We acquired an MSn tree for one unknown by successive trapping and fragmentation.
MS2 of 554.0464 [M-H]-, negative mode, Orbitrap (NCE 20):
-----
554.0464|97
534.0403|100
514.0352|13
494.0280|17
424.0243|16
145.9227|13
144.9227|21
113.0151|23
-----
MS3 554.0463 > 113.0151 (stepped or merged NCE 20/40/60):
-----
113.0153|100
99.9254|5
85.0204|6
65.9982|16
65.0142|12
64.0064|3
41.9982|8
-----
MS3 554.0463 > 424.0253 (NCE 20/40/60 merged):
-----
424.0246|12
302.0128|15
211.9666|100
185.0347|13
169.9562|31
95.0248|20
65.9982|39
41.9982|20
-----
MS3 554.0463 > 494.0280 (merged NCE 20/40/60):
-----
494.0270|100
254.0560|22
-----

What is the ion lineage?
C22H16Cl2F6N3O3- -(F3H3)-> C22H13Cl2F3N3O3-
{"formula": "C22H17Cl2F6N3O3", "class": "Benzene and substituted derivatives / Benzoic acids and derivatives", "smiles": "Cc1cc(C2=NOC(c3cc(Cl)cc(Cl)c3)(C(F)(F)F)C2)ccc1C(=O)NCC(=O)NCC(F)(F)F", "name": "Fluralaner"}
